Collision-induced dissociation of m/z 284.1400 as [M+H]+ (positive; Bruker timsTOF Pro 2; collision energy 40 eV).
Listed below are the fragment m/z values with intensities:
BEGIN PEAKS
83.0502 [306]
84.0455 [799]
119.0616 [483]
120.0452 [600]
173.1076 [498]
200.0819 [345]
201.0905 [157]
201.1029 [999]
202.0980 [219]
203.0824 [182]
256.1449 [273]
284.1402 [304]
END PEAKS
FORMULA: C16H17N3O2
SMILES: Cc1cc(=O)[nH]c(-c2ccc(NC(=O)C3(C)CC3)cc2)n1
